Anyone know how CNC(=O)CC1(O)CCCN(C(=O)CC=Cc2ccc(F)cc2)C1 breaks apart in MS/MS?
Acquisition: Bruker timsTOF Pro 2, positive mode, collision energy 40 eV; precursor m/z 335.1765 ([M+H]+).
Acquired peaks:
96.0815 100 [C6H10N+], 135.0609 42 [C9H8F+], 155.1185 37 [C8H15N2O+], 138.0919 17 [C8H12NO+], 124.0764 15
126.0920 12 [C7H12NO+], 115.0551 5, 81.0708 5 [C6H9+]
CCS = 182.1
